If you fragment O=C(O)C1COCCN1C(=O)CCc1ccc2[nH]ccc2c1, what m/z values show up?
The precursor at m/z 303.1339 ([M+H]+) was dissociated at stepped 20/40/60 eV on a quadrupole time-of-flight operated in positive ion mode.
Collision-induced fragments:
# +++ [>30%]
130.0661
# ++ [5-30%]
86.0603 132.0664 172.0765
# + [<5%]
77.0388 103.0548 144.0815
